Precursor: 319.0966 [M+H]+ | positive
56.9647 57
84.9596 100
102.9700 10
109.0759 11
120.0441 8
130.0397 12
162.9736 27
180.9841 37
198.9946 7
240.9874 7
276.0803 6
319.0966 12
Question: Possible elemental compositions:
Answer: C20H14O4 (+0.4 ppm), C13H14N6O2S (-1.8 ppm), C15H23ClOS2 (+4.5 ppm); 37 CHNOPSFCl formulas within 5 ppm
Question: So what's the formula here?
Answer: C13H14N6O2S
Question: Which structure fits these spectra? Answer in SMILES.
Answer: N#Cc1ccc(S(=O)(=O)NC2CCc3nnnn3CC2)cc1
Question: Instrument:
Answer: Orbitrap ID-X, MSn scans merged into one pseudo-MS2
Question: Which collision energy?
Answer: NCE 20/30/40/60 merged
